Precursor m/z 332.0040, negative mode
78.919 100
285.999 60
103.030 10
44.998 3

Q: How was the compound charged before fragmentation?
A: [M+HCOO]-
Q: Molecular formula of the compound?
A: C13H10BrN3
Q: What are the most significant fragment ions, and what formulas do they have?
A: 285.999 C13H9BrN3-; 103.030 C6H3N2-; 78.919 Br-
Q: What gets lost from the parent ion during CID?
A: CH2O2 (formic acid from the adduct) to 285.999
Q: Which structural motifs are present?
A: nitrile; benzene ring; pyridine; aryl bromide
Q: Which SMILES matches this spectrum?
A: N#Cc1ccc(NCc2cccc(Br)c2)cn1
Q: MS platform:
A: Orbitrap ID-X, MSn scans merged into one pseudo-MS2
Q: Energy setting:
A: merged NCE 15/20/40/60
